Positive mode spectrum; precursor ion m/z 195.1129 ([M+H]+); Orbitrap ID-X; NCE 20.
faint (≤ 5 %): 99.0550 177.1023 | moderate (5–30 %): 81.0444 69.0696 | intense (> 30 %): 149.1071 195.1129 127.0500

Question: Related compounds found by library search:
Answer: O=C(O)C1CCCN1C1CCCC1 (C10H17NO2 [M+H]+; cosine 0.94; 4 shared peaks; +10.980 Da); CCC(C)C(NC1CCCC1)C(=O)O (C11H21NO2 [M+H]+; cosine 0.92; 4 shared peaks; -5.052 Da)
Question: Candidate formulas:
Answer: C10H14N2O2 (+0.5 ppm), C5H15ClN6 (+4.9 ppm)
Question: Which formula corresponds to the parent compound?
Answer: C10H14N2O2
Question: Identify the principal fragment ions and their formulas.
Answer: 149.1071 C9H13N2+; 127.0500 C5H7N2O2+; 81.0444 C4H5N2+
Question: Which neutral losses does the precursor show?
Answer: CH2O2 (formic acid (or H2O + CO)) to 149.1071
Question: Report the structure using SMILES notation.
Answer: O=C(O)Cc1ccn(C2CCCC2)n1
